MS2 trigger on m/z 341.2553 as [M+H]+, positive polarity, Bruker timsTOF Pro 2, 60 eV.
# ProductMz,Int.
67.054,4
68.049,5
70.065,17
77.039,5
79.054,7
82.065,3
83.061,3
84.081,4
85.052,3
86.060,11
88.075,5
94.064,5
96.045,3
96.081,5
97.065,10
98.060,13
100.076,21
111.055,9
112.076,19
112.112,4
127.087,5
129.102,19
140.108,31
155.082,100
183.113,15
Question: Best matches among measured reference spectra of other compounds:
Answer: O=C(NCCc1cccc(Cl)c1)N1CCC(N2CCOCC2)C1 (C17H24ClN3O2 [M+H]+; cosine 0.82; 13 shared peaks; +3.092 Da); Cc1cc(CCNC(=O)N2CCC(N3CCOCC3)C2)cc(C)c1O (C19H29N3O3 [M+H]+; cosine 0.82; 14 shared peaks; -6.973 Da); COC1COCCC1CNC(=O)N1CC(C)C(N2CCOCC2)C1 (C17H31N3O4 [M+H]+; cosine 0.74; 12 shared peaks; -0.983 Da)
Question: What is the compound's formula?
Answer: C17H32N4O3
Question: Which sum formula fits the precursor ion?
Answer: C17H33N4O3+
Question: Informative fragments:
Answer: 100.076 = methylene-morpholinium; 70.065 = pyrrolinium (proline/pyrrolidine immonium)
Question: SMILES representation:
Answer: CN(C)C1(CNC(=O)N2CCC(N3CCOCC3)C2)CCOCC1
